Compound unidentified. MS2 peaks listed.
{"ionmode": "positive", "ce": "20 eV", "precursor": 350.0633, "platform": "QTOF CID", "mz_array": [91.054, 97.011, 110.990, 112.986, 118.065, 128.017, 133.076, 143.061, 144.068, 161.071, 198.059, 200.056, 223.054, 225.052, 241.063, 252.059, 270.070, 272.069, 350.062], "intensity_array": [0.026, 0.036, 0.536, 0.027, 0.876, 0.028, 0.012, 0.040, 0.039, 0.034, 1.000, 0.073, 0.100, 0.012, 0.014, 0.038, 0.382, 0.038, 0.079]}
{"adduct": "[M+H]+", "formula": "C15H15N3O3S2", "smiles": "CS(=O)(=O)Cc1ccccc1NCc1noc(-c2cccs2)n1"}
